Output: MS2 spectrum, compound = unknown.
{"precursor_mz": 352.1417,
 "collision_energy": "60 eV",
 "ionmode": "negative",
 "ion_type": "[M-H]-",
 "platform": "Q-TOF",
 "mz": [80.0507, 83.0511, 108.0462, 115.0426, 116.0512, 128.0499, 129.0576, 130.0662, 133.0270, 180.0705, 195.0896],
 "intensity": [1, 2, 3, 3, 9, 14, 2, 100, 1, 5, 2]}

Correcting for [M-H]-, the parent compound comes out at 352.1417 + 1.0073 = 353.1490 Da.
Exam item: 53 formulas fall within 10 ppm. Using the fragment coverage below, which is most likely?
C18H19N5O3 +0.5 ppm, 100%
C15H20FN5O4 -2.7 ppm, 100%
C13H20ClN9O +3.0 ppm, 100%
Coverage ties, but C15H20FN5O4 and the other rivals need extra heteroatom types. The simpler C18H19N5O3 is right (+0.5 ppm; RDBE 12).
Fragment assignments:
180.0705 C12H8N2-, loss of C6H10N3O3
130.0662 C9H8N-, loss of C9H10N4O3
128.0499 C9H6N-, loss of C9H12N4O3
116.0512 C8H6N-, loss of C10H12N4O3
115.0426 C8H5N-, loss of C10H13N4O3
108.0462 C6H6NO-, loss of C12H12N4O2
Everything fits n1nc(N)oc1C12COCC1CN(C(=O)c1cc3ccccc3n1C)C2, a C18H19N5O3 molecule.
Note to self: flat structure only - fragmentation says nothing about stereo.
